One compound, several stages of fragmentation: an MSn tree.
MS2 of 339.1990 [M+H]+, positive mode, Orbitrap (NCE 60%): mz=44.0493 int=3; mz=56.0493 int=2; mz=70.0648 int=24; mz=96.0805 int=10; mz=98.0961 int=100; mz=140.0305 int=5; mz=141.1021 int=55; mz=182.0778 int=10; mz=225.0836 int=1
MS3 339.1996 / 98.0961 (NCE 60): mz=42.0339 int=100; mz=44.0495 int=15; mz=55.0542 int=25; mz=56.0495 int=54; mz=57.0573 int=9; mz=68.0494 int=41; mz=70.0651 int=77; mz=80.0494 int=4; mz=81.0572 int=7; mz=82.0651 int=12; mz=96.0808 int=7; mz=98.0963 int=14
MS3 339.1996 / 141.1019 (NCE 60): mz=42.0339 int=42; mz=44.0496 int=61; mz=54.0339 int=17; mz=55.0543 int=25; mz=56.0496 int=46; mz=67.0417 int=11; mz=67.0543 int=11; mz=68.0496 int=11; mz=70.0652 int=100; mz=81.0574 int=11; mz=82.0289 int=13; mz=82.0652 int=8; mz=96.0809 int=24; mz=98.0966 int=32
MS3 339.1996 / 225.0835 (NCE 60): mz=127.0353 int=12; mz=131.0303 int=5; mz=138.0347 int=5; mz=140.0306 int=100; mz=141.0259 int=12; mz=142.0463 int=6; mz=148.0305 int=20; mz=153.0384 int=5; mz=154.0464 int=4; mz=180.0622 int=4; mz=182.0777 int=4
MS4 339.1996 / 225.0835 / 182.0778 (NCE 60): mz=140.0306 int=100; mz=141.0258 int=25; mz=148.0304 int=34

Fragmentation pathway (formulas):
C17H25F2N4O+, minus C11H13F2N3O gives C6H12N+
C17H25F2N4O+, minus C10H12F2N2 gives C7H13N2O+
C17H25F2N4O+, minus C6H14N2 gives C11H11F2N2O+, minus CHNO gives C10H10F2N+
Q: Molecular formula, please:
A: C17H24F2N4O
Q: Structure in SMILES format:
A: CN1CCCC1CNC(=O)NC1CCN(c2ccc(F)cc2F)C1
